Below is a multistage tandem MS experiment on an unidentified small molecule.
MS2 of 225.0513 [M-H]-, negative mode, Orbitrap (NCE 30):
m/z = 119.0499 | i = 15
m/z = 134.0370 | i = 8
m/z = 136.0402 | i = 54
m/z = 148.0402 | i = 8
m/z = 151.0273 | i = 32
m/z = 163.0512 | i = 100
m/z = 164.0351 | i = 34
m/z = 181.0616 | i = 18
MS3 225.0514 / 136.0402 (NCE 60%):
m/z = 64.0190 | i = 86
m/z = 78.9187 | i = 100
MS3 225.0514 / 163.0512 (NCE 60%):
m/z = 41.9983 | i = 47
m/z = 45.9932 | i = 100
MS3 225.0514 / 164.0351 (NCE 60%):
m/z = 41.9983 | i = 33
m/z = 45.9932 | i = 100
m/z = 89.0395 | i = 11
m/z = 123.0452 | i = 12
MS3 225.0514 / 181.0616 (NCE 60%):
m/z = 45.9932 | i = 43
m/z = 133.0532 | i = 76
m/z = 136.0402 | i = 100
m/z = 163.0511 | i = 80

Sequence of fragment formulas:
C9H9N2O5-, minus C2H3NO3 gives C7H6NO2-
C9H9N2O5-, minus CH2O3 gives C8H7N2O2-
C9H9N2O5-, minus CH3NO2 gives C8H6NO3-
C9H9N2O5-, minus CO2 gives C8H9N2O3-
FORMULA: C9H10N2O5
NAME: 3-Nitro-L-tyrosine
SMILES: NC(Cc1ccc(O)c([N+](=O)[O-])c1)C(=O)O
